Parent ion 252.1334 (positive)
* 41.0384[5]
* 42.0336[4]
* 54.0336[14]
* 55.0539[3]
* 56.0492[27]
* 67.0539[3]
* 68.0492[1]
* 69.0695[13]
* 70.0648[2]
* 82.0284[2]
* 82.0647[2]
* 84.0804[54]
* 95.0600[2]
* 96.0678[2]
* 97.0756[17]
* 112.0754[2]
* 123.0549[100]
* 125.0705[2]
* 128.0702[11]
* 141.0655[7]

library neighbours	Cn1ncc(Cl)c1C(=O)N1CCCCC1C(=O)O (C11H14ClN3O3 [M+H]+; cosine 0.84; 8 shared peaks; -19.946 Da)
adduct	[M+H]+
formula	C12H17N3O3
fragments	123.0549 C6H7N2O+; 97.0756 C5H9N2+; 84.0804 C5H10N+; 56.0492 C3H6N+; 54.0336 C3H4N+
diagnostic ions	84.0804 = tetrahydropyridinium (piperidine type)
smiles	Cc1cc(C(=O)N2CCCCC2C(=O)O)n(C)n1
instrument	Orbitrap ID-X
collision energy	NCE 60
